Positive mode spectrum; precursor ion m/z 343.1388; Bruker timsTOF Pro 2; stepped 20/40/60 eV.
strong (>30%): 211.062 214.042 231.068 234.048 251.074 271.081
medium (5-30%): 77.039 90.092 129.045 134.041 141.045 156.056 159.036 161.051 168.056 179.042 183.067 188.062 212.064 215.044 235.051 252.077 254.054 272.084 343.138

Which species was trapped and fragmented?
[M+H]+
Formulas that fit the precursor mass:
C12H19ClN8O2 (-1.2 ppm), C13H22F3N2O3P (-1.4 ppm), C15H17F3N4O2 (+3.4 ppm), C13H14N10O2 (+4.1 ppm); 66 CHNOPSFCl formulas within 10 ppm
Suggest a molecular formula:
C15H17F3N4O2
Inferred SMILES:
CC(C)(CO)NC(=O)Nc1cnn(-c2ccccc2)c1C(F)(F)F
